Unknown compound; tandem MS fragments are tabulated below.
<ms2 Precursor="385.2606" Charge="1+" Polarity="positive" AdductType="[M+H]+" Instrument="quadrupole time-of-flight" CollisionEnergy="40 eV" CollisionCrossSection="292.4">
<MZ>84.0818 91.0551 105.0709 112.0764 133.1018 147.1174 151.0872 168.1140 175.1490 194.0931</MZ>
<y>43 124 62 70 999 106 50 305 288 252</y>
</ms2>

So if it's [M+H]+, the molecule itself is 385.2606 - 1.0073 = 384.2533 Da.
Accurate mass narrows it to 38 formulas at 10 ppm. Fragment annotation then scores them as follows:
C19H33FN4O3 -0.9 ppm, 95%
C22H32N4O2 +2.1 ppm, 95%
C15H29FN10O +6.1 ppm, 84%
C19H36N4O2S -6.7 ppm, 95%
Rather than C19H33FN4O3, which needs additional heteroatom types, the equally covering C22H32N4O2 is selected (+2.1 ppm, RDBE 9).
Interpretation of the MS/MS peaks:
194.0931 C9H12N3O2+, loss of C13H21N
175.1490 C13H19+, loss of C9H14N4O2
168.1140 C8H14N3O+, loss of C14H19NO
133.1018 C10H13+, loss of C12H20N4O2
91.0551 C7H7+, loss of C15H26N4O2; benzyl/tropylium
Taken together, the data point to C(C)Cc1ccc(C(NC(=O)N2CCC(c3nc(C)no3)CC2)C(C)C)cc1 (C22H32N4O2).
A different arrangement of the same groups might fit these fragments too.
